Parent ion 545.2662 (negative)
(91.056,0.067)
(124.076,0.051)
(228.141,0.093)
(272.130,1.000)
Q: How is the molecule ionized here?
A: [2M-H]-
Q: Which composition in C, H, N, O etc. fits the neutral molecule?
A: C16H19NO3
Q: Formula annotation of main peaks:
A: 272.130 C16H18NO3-; 228.141 C15H18NO-; 124.076 C7H10NO-; 91.056 C7H7-
Q: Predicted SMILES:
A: O=C(O)c1cccc(CCNC(=O)C2CC2C2CC2)c1
Q: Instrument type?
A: Bruker timsTOF Pro 2
Q: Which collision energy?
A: 20/40/60 eV combined
Q: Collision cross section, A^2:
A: 230.0
